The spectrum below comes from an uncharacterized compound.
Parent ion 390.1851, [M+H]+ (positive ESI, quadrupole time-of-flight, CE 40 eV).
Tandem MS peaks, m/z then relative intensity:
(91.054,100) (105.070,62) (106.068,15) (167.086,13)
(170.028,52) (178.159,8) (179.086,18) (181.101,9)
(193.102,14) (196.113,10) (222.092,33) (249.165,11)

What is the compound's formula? C20H27N3O3S
Identify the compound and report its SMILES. CC(C)C(CNC(=O)NCc1cccc(S(N)(=O)=O)c1)Cc1ccccc1
